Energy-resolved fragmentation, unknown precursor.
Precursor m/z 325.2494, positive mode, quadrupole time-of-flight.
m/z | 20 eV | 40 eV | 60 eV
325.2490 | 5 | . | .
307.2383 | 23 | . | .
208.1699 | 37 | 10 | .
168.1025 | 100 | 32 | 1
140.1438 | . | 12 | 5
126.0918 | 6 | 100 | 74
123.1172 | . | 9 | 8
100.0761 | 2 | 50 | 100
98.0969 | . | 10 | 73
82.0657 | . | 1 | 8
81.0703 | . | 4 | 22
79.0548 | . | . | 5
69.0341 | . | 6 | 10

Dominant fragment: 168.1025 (C9H14NO2+) at low energy, 100.0761 (C5H10NO+) at high energy.
{"adduct": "[M+H]+", "fragments": "307.2383 C18H31N2O2+; 208.1699 C13H22NO+; 168.1025 C9H14NO2+; 140.1438 C9H18N+; 126.0918 C7H12NO+; 100.0761 C5H10NO+; 98.0969 C6H12N+; 81.0703 C6H9+", "formula": "C18H32N2O3", "smiles": "O=C(CC(C)N1CCCCC1=O)NCC1(O)CCCC(C)(C)C1", "name": "N-[(1-hydroxy-3,3-dimethylcyclohexyl)methyl]-3-(2-oxopiperidin-1-yl)butanamide"}
